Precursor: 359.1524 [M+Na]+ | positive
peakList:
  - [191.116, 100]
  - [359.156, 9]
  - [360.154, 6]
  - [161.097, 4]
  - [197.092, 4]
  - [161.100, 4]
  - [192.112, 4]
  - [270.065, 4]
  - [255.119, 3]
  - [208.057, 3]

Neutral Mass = 336.1620
Formula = C16H24N4O2S
Smiles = CCCc1csc(NC(=O)N2CCCN(C(=O)C3CC3)CC2)n1
Instrument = Bruker timsTOF Pro 2
Collision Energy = stepped 20/40 eV
Ccs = 185.3
